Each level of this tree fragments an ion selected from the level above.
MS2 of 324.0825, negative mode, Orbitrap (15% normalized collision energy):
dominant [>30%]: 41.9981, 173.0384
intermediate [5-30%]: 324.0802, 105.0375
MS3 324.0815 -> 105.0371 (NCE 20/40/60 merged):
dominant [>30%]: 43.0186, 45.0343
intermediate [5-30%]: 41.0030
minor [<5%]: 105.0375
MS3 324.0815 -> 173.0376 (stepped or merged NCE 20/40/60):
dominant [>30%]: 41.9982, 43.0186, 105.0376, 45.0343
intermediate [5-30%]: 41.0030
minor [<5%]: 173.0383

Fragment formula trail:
C14H15FN3O3S- -(C10H6FN3O2)-> C4H9OS-
ADDUCT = [M-H]-
FORMULA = C14H16FN3O3S
SMILES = CCOCCSc1nnc(CNC(=O)c2ccc(F)cc2)o1
